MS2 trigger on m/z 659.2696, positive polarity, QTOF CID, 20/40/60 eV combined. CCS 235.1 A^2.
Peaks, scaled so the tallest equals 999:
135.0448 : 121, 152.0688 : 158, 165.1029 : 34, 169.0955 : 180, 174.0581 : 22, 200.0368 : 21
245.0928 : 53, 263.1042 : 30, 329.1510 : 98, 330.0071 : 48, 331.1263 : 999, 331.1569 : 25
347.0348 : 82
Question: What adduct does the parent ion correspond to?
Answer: [2M+Na]+
Question: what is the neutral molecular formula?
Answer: C14H20F2N2O4
Question: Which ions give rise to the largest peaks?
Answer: 152.0688 C6H11NNaO2+
Question: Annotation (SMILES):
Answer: CC1(CNC(=O)N2CC3COCC3(C(=O)O)C2)CC(F)(F)C1
